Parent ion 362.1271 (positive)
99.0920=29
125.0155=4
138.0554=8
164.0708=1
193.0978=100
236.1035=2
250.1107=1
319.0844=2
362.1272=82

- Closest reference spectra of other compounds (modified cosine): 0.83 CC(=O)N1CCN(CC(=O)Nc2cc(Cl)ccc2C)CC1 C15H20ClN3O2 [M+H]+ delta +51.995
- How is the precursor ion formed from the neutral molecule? [M+H]+
- What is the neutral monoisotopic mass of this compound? 361.1193
- What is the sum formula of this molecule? C18H20ClN3O3
- What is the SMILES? O=C(CN1CCN(C(=O)c2ccco2)CC1)NCc1ccc(Cl)cc1
- Which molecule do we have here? N-[(4-chlorophenyl)methyl]-2-[4-(furan-2-carbonyl)piperazin-1-yl]acetamide
- Instrument: Bruker timsTOF Pro 2
- Energy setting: 20 eV
- Collision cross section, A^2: 196.0
